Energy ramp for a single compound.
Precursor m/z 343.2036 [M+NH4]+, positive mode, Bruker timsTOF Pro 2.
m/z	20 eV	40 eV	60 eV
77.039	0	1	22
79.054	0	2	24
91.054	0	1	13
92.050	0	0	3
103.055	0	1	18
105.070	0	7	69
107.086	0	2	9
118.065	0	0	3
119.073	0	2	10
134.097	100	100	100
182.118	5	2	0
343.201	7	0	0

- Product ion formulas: 134.097 C9H12N+; 105.070 C8H9+; 103.055 C8H7+; 91.054 C7H7+; 79.054 C6H7+; 77.039 C6H5+
- What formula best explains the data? C17H27NO3S
- Structure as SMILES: Cc1ccc(CNC2CCCC2S(C)(=O)=O)c(OC(C)C)c1
- Assigned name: 2-methanesulfonyl-N-{[4-methyl-2-(propan-2-yloxy)phenyl]methyl}cyclopentan-1-amine
